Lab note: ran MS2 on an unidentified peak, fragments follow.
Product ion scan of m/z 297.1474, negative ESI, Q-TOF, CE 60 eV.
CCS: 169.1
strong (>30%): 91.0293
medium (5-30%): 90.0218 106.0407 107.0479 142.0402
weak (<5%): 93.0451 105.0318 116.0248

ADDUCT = [M-H]-
FORMULA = C15H18N6O
SMILES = CCN1CCN(C(=O)c2cc(C#N)c[nH]2)CC1c1ncc[nH]1
